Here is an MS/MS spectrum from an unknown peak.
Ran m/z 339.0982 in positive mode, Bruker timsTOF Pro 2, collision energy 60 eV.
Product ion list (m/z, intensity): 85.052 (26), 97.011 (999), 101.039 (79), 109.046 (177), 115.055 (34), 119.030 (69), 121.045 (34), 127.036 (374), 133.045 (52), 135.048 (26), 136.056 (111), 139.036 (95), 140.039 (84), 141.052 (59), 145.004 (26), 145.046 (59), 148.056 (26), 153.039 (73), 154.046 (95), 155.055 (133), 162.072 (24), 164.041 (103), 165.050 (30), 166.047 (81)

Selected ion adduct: [M+H]+. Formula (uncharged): C16H16F2N2O2S. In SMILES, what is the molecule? O=C(NCc1ccsc1)N1CCOC(c2ccc(F)c(F)c2)C1.
